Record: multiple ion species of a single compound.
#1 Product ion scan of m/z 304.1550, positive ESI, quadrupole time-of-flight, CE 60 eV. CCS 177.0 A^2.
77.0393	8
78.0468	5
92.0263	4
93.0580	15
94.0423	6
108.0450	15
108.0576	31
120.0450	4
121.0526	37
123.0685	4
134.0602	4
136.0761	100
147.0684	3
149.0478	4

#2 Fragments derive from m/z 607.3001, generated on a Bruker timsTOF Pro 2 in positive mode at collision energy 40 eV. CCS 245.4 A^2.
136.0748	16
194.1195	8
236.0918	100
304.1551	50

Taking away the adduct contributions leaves 303.1477 from 304.1550 as [M+H]+; 303.1464 from 607.3001 as [2M+H]+.
- Which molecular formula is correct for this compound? C17H21NO4
- Main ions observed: from the [2M+H]+ precursor, 304.1551 C17H22NO4+, 236.0918 C12H14NO4+, 194.1195 C11H16NO2+, 136.0748 C8H10NO+
- What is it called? 1-cyclopropylethyl 1-(4-methoxyphenyl)-5-oxopyrrolidine-3-carboxylate
- Predicted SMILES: COc1ccc(N2CC(C(=O)OC(C)C3CC3)CC2=O)cc1
